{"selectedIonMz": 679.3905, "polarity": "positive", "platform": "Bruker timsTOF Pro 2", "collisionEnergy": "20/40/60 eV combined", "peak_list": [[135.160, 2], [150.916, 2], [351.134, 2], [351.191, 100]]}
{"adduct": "[2M+Na]+", "neutral_mass": "328.2012", "formula": "C17H24N6O"}
